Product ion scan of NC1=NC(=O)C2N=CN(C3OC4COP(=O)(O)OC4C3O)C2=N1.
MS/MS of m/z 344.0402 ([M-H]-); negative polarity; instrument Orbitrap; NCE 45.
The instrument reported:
344.0391 -> 5 / 150.0413 -> 100 / 133.0148 -> 18 / 96.9690 -> 6 / 78.9584 -> 37
